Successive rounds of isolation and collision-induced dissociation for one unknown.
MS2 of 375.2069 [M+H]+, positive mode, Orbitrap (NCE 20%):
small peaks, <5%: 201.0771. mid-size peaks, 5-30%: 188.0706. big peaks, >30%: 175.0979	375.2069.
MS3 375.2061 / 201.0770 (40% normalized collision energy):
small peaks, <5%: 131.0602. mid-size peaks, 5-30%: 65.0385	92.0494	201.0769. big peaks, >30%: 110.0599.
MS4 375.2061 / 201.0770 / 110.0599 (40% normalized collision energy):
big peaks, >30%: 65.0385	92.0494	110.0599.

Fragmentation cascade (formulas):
C24H27N2O2+, minus C12H16N gives C12H11NO2+, minus C6H3O gives C6H8NO+
formula: C24H26N2O2
smiles: c1(C2CN(C(=O)c3ccc4c(c3)CCCC(=O)N4)C3CCCC23)ccccc1
